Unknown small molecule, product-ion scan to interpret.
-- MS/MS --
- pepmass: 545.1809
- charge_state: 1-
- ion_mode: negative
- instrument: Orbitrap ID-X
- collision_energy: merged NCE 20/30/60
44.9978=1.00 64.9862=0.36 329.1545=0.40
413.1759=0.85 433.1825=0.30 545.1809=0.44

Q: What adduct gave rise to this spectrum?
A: [M+HCOO]-
Q: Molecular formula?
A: C25H31F3O5S
Q: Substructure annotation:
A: ester; ketone; alcohol; thioether; steroid-type tetracycle
Q: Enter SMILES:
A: CCC(=O)OC1(C(=O)SCF)C(C)CC2C3CC(F)C4=CC(=O)C=CC4(C)C3(F)C(O)CC21C
Q: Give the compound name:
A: Fluticasone propionate
